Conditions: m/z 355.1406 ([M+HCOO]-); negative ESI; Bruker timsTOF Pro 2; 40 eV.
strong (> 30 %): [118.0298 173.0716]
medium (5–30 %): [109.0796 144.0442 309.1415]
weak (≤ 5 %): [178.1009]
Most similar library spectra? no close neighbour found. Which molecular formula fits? C17H18N4O2. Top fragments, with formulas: 173.0716 C10H9N2O-, 144.0442 C9H6NO-, 118.0298 C7H4NO-. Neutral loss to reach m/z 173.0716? C8H10N2O3. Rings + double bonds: 11. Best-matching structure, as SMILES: Cc1n[nH]c(C)c1CC(=O)N1CC(Oc2ccc(C#N)cc2)C1.
